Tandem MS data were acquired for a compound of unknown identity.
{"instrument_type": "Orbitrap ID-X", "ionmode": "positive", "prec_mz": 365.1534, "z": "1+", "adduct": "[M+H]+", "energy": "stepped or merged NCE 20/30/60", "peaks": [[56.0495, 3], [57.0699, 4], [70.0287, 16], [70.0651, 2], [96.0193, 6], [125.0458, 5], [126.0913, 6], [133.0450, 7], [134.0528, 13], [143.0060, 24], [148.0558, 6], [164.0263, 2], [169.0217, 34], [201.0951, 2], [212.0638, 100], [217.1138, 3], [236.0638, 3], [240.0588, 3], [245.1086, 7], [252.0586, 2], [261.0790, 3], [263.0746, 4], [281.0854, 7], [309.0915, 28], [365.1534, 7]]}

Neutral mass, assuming [M+H]+: 365.1534 - 1.0073 = 364.1461 Da.
Accurate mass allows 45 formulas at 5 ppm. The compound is C18H22ClFN4O (-1.4 ppm, 9 rings plus double bonds).
Proposed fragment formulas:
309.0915 C14H15ClFN4O+, loss of butene (C4H8)
212.0638 C11H12ClFN+, loss of C7H11N3O
169.0217 C9H7ClF+, loss of C9H16N4O
143.0060 C7H5ClF+, loss of C11H18N4O
70.0287 C3H4NO+, loss of C15H19ClFN3
Pieces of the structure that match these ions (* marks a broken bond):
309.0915 *n1cc(C(=O)N2CCCC2Cc2c(F)cccc2Cl)nn1
212.0638 *N1CCCC1Cc1c(F)cccc1Cl
169.0217 *CC(*)Cc1c(F)cccc1Cl
143.0060 *Cc1c(F)cccc1Cl
Final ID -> c1ccc(F)c(CC2CCCN2C(=O)c2cn(C(C)(C)C)nn2)c1Cl | C18H22ClFN4O
